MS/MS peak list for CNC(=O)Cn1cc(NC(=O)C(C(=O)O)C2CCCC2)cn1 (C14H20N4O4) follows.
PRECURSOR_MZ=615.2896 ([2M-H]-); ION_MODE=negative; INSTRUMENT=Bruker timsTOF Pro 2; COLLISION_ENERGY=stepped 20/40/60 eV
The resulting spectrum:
STRONG, >30%: 263.152
MEDIUM, 5-30%: 126.093 153.078 206.130 307.142
WEAK, <5%: 179.119
